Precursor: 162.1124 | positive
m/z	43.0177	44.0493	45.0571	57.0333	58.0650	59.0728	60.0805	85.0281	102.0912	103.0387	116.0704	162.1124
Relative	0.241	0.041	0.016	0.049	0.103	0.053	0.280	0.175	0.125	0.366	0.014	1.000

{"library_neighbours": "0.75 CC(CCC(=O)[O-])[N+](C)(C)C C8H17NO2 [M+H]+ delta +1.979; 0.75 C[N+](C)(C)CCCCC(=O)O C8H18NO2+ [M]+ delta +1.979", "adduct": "[M]+", "formula": "C7H16NO3+", "fragments": "103.0387 C4H7O3+; 102.0912 C5H12NO+; 85.0281 C4H5O2+; 60.0805 C3H10N+; 43.0177 C2H3O+", "class": "Quaternary ammonium salts", "np_class": "Fatty acids > Fatty esters > Fatty acyl carnitines", "name": "L-carnitine", "smiles": "C[N+](C)(C)CC(O)CC(=O)O", "reported_from": "Homo sapiens, Caenorhabditis elegans", "instrument": "Orbitrap ID-X, MSn scans merged into one pseudo-MS2", "collision_energy": "merged NCE 20/30/40/60"}
